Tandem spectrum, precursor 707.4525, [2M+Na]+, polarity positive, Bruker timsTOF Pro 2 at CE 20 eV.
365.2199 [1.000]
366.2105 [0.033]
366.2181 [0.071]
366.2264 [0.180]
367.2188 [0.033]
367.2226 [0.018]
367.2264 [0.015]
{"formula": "C21H30N2O2", "fragments": "365.2199 C21H30N2NaO2+"}
